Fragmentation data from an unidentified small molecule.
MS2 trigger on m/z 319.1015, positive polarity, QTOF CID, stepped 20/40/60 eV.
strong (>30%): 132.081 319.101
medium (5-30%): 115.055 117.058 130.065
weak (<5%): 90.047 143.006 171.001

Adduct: [M+H]+
Formula: C17H16ClFN2O
Smiles: Cc1c(F)ccc(Cl)c1C(=O)NC1CCc2ncccc2C1
